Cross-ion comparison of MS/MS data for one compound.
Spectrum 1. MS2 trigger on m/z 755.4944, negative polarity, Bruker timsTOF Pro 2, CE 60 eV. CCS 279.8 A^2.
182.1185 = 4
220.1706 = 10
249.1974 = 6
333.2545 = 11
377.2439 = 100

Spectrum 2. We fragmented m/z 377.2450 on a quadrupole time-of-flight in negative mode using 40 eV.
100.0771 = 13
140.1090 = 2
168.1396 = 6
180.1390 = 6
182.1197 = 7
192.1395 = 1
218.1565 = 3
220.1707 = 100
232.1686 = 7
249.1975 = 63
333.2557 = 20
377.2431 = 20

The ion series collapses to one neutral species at 378.2508 from 755.4944 as [2M-H]-, 378.2523 from 377.2450 as [M-H]-.
formula	C21H34N2O4
fragments	from the [M-H]- precursor, 333.2557 C20H33N2O2-, 249.1975 C15H25N2O-, 220.1707 C14H22NO-, 182.1197 C10H16NO2-, 100.0771 C5H10NO-
smiles	C1CCN(C(=O)C(C)CC)CC1C(=O)N1CCC(C(=O)O)C2CCCCC21
